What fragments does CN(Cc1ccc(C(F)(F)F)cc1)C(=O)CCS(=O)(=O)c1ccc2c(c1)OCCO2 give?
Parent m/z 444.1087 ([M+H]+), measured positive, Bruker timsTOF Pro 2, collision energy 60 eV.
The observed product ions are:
#m/z, abundance
159.043, 100
183.012, 98
167.988, 24
156.996, 20
109.045, 13
185.009, 8
CCS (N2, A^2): 205.5
